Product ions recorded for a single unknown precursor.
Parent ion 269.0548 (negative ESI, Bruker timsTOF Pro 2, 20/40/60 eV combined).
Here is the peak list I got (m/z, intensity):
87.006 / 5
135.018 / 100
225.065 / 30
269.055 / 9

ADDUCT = [M-H]-
NEUTRAL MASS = 270.0616
PRECURSOR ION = C12H8F3N2O2-
FRAGMENTS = 225.065 C11H8F3N2-, 135.018 C4H2F3N2-
NEUTRAL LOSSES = CO2 (carbon dioxide) to 225.065
FORMULA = C12H9F3N2O2
RDBE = 8
GROUPS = carboxylic acid; benzene ring; pyrazole; trifluoromethyl
SMILES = O=C(O)c1ccc(Cn2ccc(C(F)(F)F)n2)cc1
